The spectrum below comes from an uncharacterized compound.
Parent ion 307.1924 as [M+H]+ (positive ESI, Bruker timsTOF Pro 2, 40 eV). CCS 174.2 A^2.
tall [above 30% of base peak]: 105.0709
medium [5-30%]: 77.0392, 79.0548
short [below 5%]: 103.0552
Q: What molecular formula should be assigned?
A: C19H22N4
Q: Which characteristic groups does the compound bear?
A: tertiary amine; nitrile; benzene ring; pyridine; piperidine
Q: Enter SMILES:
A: c1ccc(C)c(CN2CCC(Nc3ccc(C#N)cn3)CC2)c1
